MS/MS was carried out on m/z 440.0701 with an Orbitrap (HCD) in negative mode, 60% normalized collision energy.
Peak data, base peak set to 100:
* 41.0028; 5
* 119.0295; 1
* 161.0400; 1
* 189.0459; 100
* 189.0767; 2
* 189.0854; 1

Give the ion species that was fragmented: [M-H]-
Formula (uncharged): C19H15F4N3O3S
Looking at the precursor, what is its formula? C19H14F4N3O3S-
Which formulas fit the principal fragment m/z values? 41.0028 C2HO-
Top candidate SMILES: O=S(=O)(NCCOc1ccc(-c2ccc(F)cc2)nn1)c1ccccc1C(F)(F)F
